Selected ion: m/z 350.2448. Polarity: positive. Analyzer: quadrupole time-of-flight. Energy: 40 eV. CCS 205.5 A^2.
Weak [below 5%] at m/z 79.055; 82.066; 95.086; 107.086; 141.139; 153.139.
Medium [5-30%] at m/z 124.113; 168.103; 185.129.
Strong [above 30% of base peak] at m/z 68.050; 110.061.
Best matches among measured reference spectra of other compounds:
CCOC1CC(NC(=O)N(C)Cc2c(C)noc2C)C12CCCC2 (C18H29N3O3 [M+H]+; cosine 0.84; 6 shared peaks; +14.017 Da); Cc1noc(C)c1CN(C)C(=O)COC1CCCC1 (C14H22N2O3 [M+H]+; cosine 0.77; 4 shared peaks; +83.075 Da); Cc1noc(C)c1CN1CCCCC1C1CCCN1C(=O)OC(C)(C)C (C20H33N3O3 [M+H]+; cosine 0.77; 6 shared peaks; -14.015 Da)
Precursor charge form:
[M+H]+
Formula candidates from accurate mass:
C19H31N3O3 (+2.8 ppm), C17H33F2N3S (+3.4 ppm), C19H31F4N (-5.0 ppm), C16H35N3O3S (-6.8 ppm); 17 CHNOPSFCl formulas within 10 ppm
Suggest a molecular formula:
C19H31N3O3
Report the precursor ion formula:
C19H32N3O3+
What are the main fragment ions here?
185.129 C9H17N2O2+; 168.103 C9H14NO2+; 124.113 C8H14N+; 110.061 C6H8NO+; 68.050 C4H6N+
Substructure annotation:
secondary amine; carbamate
Tentative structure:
Cc1noc(C)c1CNC1CCC2(CC1)CN(C(=O)OC(C)(C)C)C2
Molecule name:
tert-butyl 7-{[(3,5-dimethyl-1,2-oxazol-4-yl)methyl]amino}-2-azaspiro[3.5]nonane-2-carboxylate
